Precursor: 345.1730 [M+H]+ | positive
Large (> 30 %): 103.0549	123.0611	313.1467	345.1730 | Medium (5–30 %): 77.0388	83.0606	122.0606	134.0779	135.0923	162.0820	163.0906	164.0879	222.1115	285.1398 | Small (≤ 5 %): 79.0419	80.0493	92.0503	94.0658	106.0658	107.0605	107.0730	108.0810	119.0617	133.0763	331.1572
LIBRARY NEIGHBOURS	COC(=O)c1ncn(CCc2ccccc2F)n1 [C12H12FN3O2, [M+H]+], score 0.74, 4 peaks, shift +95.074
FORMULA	C18H21FN4O2
FRAGMENTS	313.1467 C17H18FN4O+; 222.1115 C10H14N4O2+; 123.0611 C8H8F+
GROUPS	ester; methoxy; tertiary amine; benzene ring; piperazine; aryl fluoride
SMILES	O(C)C(=O)c1ccc(N2CCN(C(C)c3cccc(F)c3)CC2)nn1
INSTRUMENT	Bruker timsTOF Pro 2
COLLISION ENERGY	stepped 20/40/60 eV
CCS	187.6
